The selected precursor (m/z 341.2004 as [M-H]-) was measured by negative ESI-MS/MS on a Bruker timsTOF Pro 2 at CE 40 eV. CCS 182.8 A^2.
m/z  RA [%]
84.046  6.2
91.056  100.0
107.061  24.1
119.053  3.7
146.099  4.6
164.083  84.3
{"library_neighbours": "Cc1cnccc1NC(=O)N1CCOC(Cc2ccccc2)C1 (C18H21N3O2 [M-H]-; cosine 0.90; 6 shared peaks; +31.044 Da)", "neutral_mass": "342.2056", "formula": "C19H26N4O2", "fragments": "146.099 C10H12N-, 119.053 C8H7O-, 107.061 C6H7N2-, 91.056 C7H7-, 84.046 C4H6NO-", "groups": "urea, benzene ring, morpholine, pyrazole", "smiles": "Cc1[nH]ncc1CCCNC(=O)N1CCOC(Cc2ccccc2)C1", "name": "2-benzyl-N-[3-(5-methyl-1H-pyrazol-4-yl)propyl]morpholine-4-carboxamide"}
